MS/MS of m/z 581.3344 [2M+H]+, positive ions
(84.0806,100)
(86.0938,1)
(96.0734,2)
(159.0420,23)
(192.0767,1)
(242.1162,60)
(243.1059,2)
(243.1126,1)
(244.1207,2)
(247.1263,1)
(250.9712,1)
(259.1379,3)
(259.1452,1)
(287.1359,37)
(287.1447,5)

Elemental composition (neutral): C16H22N2O3
Proposed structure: C(CCN1CCOC1=O)N1CCCC1c1ccc(O)cc1
Which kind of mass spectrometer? Bruker timsTOF Pro 2
Energy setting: 60 eV
CCS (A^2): 224.4
